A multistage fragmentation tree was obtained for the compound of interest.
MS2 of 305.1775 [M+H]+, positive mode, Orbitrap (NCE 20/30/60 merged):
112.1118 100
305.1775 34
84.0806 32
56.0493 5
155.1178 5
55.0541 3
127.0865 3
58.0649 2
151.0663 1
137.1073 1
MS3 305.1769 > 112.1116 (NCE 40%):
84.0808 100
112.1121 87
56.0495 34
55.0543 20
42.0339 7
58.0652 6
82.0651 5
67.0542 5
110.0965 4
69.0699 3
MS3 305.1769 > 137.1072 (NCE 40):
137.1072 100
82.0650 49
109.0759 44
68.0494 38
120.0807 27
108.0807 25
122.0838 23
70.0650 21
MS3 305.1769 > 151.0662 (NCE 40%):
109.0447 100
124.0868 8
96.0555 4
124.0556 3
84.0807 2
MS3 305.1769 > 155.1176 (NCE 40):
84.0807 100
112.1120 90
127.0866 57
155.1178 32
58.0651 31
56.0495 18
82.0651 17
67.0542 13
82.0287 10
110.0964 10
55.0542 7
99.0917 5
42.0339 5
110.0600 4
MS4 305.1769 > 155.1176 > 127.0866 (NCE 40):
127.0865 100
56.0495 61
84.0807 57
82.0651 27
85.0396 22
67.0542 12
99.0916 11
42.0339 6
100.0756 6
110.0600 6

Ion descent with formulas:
C16H22FN4O+ -(C9H8FN3O)-> C7H14N+
C16H22FN4O+ -(C8H14N2O)-> C8H8FN2+
FORMULA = C16H21FN4O
SMILES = C1(CNc2nnc(Cc3ccccc3F)o2)CCCN1CC
